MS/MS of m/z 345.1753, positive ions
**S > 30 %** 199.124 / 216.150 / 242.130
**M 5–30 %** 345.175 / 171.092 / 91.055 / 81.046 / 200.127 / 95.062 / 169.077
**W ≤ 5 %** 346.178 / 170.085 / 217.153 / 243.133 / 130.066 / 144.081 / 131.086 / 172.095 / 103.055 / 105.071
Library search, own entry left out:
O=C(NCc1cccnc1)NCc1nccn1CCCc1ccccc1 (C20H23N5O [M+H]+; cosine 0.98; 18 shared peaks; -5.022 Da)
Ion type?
[M+H]+
What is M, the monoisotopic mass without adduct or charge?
344.1671
Formula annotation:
C18H24N4OS
Which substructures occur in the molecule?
urea; thioether; benzene ring; imidazole
Top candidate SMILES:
O=C(NCc1nccn1CCCc1ccccc1)NCC1CSC1
Instrument:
Bruker timsTOF Pro 2
Which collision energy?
stepped 20/40/60 eV
Collision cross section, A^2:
182.9
